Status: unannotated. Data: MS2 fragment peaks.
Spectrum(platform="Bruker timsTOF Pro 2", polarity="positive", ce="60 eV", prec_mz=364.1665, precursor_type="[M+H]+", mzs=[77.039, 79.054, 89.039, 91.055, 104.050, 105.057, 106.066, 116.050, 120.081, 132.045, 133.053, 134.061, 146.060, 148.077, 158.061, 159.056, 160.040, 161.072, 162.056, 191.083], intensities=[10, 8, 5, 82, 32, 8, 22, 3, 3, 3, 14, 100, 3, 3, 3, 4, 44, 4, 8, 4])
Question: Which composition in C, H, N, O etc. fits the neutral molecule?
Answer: C21H21N3O3
Question: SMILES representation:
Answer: Cc1ccc2oc(C(=O)N(C)C3CCN(Cc4ccccc4)C3=O)cc2n1
